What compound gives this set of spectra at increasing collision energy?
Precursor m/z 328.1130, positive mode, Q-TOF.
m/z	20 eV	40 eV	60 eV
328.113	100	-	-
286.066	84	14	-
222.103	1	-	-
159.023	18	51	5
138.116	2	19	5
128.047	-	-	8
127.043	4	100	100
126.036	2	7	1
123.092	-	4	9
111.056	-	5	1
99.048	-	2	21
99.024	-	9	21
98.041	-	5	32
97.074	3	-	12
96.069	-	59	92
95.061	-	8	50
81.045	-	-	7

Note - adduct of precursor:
[M+H]+
Predicted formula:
C14H18FN3O3S
Library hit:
N-(2-fluoro-5-hydroxyphenyl)-3,5-dimethyl-1-(propan-2-yl)-1H-pyrazole-4-sulfonamide
Structure, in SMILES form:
Cc1nn(C(C)C)c(C)c1S(=O)(=O)Nc1cc(O)ccc1F
